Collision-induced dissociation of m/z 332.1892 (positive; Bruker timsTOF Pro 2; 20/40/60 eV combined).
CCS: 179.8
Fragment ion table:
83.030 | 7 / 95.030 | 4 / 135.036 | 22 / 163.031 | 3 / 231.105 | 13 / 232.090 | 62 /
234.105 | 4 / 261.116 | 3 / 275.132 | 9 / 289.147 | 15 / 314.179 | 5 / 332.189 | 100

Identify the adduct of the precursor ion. [M+H]+. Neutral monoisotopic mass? 331.1808. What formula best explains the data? C17H22FN5O. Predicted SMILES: CC(C)c1nc(C(=O)N2CCCNCC2)nn1-c1ccccc1F.
